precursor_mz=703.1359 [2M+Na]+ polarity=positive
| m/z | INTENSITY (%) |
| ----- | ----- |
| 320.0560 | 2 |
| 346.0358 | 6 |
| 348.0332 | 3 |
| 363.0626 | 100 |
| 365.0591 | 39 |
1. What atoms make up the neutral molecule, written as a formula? C17H13ClN4O2
2. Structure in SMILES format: c1ccc(NC(=O)c2cc(Cl)cc3cccnc23)cc1NC(N)=O
3. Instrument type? Bruker timsTOF Pro 2
4. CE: 60 eV
5. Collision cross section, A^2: 241.7
